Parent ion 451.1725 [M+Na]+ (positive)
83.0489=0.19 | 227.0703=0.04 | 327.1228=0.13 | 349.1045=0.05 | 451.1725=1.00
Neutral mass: 428.1835. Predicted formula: C24H28O7. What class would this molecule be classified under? Coumarins and derivatives. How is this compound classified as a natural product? Shikimates and Phenylpropanoids; Coumarins; Pyranocoumarins. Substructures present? ester, benzene ring. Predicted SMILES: C1(OC(=O)C(C)=CC)C(OC(=O)CC(C)C)c2c(ccc3ccc(=O)oc23)OC1(C)C. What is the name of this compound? Praeruptorin E. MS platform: Orbitrap ID-X. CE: 20% (normalized).
